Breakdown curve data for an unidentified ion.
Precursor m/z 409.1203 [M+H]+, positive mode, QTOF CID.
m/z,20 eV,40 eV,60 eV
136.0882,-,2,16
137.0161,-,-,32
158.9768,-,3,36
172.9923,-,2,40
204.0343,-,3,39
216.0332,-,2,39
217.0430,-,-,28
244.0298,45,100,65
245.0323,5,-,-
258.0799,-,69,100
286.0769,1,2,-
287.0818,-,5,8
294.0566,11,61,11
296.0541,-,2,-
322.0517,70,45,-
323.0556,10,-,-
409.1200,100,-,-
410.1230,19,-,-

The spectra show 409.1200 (C19H23Cl2N4O2+) as the strongest signal at low energy, with 258.0799 (C14H13ClN3+) taking its place at high energy.
{"fragments": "322.0517 C15H14Cl2N3O+; 294.0566 C14H14Cl2N3+; 258.0799 C14H13ClN3+; 244.0298 C11H12Cl2NO+; 204.0343 C9H12Cl2N+; 158.9768 C7H5Cl2+", "formula": "C19H22Cl2N4O2", "smiles": "C(C(=O)Nc1cc2n(n1)CCCC2)(c1ccc(Cl)cc1Cl)N1CCOCC1"}
